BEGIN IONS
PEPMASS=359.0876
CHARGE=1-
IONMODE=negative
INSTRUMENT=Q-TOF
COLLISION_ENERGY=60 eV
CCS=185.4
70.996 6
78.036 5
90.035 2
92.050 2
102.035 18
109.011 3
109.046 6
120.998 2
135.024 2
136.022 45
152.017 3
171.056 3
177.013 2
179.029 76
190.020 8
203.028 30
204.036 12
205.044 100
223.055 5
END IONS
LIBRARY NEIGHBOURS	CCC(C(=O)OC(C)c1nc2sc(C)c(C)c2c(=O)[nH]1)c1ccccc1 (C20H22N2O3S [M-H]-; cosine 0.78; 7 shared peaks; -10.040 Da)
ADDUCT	[M-H]-
CANDIDATE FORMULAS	C18H17FN2O3S (+1.3 ppm), C14H23ClF2O4S (-6.9 ppm), C12H18Cl2N8O (-8.8 ppm), C23H17FOS (-9.8 ppm); 124 CHNOPSFCl formulas within 10 ppm
FORMULA	C18H17FN2O3S
SMILES	Cc1sc2nc(C(C)OC(=O)Cc3ccc(F)cc3)[nH]c(=O)c2c1C
NAME	1-{5,6-dimethyl-4-oxo-3H,4H-thieno[2,3-d]pyrimidin-2-yl}ethyl 2-(4-fluorophenyl)acetate
